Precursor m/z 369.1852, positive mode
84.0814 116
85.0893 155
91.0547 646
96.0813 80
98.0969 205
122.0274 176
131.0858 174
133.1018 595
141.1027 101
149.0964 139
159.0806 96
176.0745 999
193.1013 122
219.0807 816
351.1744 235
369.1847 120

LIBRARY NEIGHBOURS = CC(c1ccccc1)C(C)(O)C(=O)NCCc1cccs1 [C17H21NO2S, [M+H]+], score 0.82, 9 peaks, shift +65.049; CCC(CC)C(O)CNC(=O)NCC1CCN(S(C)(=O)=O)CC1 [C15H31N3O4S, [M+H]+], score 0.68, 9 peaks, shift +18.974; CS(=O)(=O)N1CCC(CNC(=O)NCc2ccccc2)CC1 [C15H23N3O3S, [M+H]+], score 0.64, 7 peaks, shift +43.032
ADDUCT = [M+H]+
CANDIDATE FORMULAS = C17H26FN4O2P (+0.5 ppm), C19H24N6S (-1.1 ppm), C18H25F5O2 (+1.2 ppm), C18H28N2O4S (+2.6 ppm), C15H30Cl2N4O2 (+9.1 ppm); 65 CHNOPSFCl formulas within 10 ppm
FORMULA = C18H28N2O4S
RDBE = 6
NAME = 2-hydroxy-N-[(1-methanesulfonylpiperidin-4-yl)methyl]-2-methyl-3-phenylbutanamide
SMILES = CC(c1ccccc1)C(C)(O)C(=O)NCC1CCN(S(C)(=O)=O)CC1
INSTRUMENT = Bruker timsTOF Pro 2
COLLISION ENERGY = 20/40/60 eV combined
CCS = 182.9
